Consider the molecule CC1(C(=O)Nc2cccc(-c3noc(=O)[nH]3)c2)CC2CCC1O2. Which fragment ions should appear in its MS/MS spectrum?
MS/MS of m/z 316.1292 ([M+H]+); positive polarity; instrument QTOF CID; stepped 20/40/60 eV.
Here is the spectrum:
over 30%: 111.081 [C7H11O+]
5 to 30%: 316.130 [C16H18N3O4+], 298.120 [C16H16N3O3+], 204.041 [C9H6N3O3+], 176.046 [C8H6N3O2+], 160.052 [C8H6N3O+], 139.076 [C8H11O2+], 117.045 [C7H5N2+], 105.045, 95.086 [C7H11+], 93.070 [C7H9+], 91.055 [C7H7+], 90.034 [C6H4N+], 83.087 [C6H11+], 77.040 [C6H5+], 67.055 [C5H7+]
up to 5%: 178.062 [C8H8N3O2+], 161.035 [C8H5N2O2+], 134.072 [C7H8N3+], 95.049 [C6H7O+]
